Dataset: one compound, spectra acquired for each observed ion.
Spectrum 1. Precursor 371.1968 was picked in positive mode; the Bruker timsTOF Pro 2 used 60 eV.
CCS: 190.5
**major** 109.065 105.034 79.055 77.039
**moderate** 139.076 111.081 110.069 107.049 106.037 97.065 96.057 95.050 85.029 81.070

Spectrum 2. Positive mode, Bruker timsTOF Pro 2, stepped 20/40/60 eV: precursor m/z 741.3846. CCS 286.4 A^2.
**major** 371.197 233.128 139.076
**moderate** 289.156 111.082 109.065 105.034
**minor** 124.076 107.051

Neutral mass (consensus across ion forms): 370.1895 from 371.1968 as [M+H]+, 370.1887 from 741.3846 as [2M+H]+
Q: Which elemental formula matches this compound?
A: C21H26N2O4
Q: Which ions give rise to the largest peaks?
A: from the [2M+H]+ precursor, 371.197 C21H27N2O4+; 289.156 C16H21N2O3+; 233.128 C13H17N2O2+; 139.076 C8H11O2+; 109.065 C7H9O+
Q: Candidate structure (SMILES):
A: COCC(NC(=O)C1CCN(C(=O)c2ccccc2)CC1)c1ccc(C)o1
Q: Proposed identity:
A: 1-benzoyl-N-[2-methoxy-1-(5-methylfuran-2-yl)ethyl]piperidine-4-carboxamide
